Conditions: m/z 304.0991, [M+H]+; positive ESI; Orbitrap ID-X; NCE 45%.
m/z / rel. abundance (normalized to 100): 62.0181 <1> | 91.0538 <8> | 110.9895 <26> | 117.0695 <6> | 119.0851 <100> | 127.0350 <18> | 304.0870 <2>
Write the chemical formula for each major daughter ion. 119.0851 C9H11+, 110.9895 C5H3OS+, 91.0538 C7H7+. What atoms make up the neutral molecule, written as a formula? C16H17NO3S. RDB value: 9. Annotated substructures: ester; amide; benzene ring; thiophene. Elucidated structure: Cc1ccc(C(C)NC(=O)COC(=O)c2cccs2)cc1.
